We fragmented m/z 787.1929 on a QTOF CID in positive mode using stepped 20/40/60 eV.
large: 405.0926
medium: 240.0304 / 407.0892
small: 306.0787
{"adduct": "[2M+Na]+", "neutral_mass": "382.1021", "formula": "C17H22N2O4S2", "smiles": "COc1ccc(S(=O)(=O)NC2(c3nc(C)cs3)CCCC2)cc1OC"}
